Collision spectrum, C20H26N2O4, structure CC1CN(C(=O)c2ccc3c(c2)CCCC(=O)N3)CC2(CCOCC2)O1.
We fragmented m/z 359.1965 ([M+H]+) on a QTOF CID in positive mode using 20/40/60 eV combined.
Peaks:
mz,intensity
105.058,3
115.055,5
116.062,7
117.065,6
132.082,5
144.057,4
145.066,3
160.077,4
171.045,3
188.072,100
341.187,3
359.197,57
CCS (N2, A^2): 192.0
